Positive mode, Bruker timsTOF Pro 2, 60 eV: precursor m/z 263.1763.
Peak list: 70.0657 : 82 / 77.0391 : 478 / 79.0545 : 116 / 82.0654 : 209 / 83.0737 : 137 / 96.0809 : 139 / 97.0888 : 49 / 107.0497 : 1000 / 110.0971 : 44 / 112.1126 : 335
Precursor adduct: [M+H]+. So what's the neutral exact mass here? 262.1681. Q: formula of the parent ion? C15H23N2O2+. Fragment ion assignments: 112.1126 C7H14N+; 107.0497 C7H7O+; 77.0391 C6H5+. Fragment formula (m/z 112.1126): C7H14N+. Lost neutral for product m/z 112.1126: C8H9NO2. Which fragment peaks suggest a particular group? 77.0391 = phenyl. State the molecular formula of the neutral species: C15H22N2O2. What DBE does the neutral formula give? 6. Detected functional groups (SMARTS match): amide; phenol; secondary amine; benzene ring; piperidine. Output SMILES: c1(CC(=O)NC2C(C)CCNC2C)cccc(O)c1.
